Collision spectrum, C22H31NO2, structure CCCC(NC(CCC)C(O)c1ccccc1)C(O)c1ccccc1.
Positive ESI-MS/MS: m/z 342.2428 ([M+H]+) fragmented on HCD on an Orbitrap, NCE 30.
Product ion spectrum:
91.0541,10 C7H7+
107.0490,2 C7H7O+
117.0697,4 C9H9+
145.1011,16 C11H13+
162.1276,100 C11H16N+
163.1117,3 C11H15O+
172.1124,2 C12H14N+
306.2219,40 C22H28N+
324.2323,8 C22H30NO+
342.2426,9 C22H32NO2+
